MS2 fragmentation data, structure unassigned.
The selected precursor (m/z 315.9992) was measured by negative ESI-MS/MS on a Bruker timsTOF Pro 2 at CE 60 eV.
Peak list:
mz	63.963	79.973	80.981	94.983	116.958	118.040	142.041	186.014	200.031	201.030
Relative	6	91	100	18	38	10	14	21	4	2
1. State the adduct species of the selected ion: [M-H]-
2. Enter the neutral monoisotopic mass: 317.0059
3. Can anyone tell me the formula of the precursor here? C11H11ClN3O2S2-
4. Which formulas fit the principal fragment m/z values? 116.958 C4H2ClS-; 80.981 C4HS-; 79.973 C4S-
5. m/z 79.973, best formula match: C4S-
6. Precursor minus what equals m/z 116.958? C7H9N3O2S
7. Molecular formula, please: C11H12ClN3O2S2
8. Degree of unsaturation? 7
9. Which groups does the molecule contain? aniline nitrogen, sulfonamide, pyridine, thiophene, aryl chloride
10. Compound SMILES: CN(C)c1ncccc1NS(=O)(=O)c1ccc(Cl)s1
